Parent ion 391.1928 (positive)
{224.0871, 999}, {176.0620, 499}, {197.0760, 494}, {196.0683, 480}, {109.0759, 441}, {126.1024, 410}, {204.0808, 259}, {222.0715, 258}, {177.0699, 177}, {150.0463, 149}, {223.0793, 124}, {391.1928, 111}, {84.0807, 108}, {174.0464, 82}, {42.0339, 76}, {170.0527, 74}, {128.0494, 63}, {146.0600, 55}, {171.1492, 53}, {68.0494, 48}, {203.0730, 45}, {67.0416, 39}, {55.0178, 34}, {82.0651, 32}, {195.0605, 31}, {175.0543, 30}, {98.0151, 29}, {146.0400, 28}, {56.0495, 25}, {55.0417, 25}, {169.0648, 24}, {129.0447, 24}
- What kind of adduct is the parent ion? [M+H]+
- What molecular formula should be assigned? C23H23FN4O
- Major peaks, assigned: 224.0871 C15H11FN+, 222.0715 C15H9FN+, 204.0808 C15H10N+, 126.1024 C6H12N3+, 109.0759 C6H9N2+
- Structure, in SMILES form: Cn1cc(CCNC(=O)CCc2c(-c3ccccc3)[nH]c3ccc(F)cc23)cn1
- Which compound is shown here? 3-(5-fluoro-2-phenyl-1H-indol-3-yl)-N-[2-(1-methyl-1H-pyrazol-4-yl)ethyl]propanamide
- MS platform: Orbitrap ID-X, MSn scans merged into one pseudo-MS2
- CE: NCE 20/30/40/60 merged
